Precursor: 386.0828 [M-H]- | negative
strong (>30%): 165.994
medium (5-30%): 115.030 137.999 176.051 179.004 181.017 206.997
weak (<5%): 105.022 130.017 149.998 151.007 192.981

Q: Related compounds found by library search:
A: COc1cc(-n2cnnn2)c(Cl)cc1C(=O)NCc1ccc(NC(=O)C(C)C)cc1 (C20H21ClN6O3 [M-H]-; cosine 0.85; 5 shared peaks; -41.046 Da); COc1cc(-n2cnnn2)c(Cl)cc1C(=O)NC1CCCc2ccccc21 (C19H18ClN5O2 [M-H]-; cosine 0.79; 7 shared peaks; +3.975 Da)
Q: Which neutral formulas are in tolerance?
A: C18H15ClFN5O2 (+0.6 ppm), C15H15F6NO4 (-1.2 ppm), C10H21F3NO9P (-1.4 ppm); 160 CHNOPSFCl formulas within 10 ppm
Q: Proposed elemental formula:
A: C18H15ClFN5O2
Q: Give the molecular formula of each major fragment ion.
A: 176.051 C10H7FNO-
Q: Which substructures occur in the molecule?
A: amide; methoxy; benzene ring; aryl fluoride; aryl chloride
Q: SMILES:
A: c1(Cl)cc(C(=O)NC2CC2c2cccc(F)c2)c(OC)cc1-n1cnnn1
Q: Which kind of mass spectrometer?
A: Bruker timsTOF Pro 2
Q: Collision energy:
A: 40 eV
Q: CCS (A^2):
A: 194.5
